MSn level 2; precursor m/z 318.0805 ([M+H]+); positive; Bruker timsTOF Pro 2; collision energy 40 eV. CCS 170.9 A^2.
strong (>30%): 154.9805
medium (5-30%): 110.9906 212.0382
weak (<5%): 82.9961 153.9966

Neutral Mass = 317.0722
Fragments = 212.0382 C9H10NO3S+, 154.9805 C6H3O3S+, 110.9906 C5H3OS+
Formula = C16H15NO4S
Smiles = CC1COc2ccccc2CN1C(=O)c1ccc(C(=O)O)s1
